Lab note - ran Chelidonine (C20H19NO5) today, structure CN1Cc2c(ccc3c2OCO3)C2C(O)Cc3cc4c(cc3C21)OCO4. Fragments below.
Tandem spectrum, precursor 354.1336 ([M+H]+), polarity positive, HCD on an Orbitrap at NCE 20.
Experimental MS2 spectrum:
>30%: 354.1331
5-30%: 305.0808 323.0912 275.0702
<5%: 336.1227 295.0966
